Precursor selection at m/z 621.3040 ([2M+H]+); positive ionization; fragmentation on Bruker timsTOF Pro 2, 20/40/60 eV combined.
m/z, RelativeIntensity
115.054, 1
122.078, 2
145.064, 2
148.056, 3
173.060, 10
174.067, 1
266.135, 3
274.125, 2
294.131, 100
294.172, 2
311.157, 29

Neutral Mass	310.1493
Formula	C16H20F2N2O2
Fragments	311.157 C16H21F2N2O2+; 173.060 C11H9O2+; 148.056 C6H8F2NO+
Smiles	COc1cccc2c1CCC2(N)C(=O)N1CCCC(F)(F)C1
